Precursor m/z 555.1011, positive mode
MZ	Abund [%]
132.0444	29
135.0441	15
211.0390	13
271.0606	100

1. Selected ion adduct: [M+Na]+
2. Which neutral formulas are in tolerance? C27H20N2O10 (+0.2 ppm), C17H27ClFN4O10P (-3.5 ppm), C26H23F2O8P (+3.8 ppm); 336 CHNOPSFCl formulas within 5 ppm
3. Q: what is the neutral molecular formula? C27H20N2O10
4. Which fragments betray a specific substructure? 135.0441 = methylenedioxybenzyl or methoxybenzoyl
5. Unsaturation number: 19
6. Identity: Dethiosecoemestrin
7. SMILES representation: COc1ccc(C(=O)OC2C=COC=C3C=C4C(=O)N(C)C(=O)C(=O)N4C32)cc1Oc1cc(C=O)ccc1O
8. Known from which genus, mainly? Aspergillus
9. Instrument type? Orbitrap ID-X
10. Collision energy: 60% (normalized)
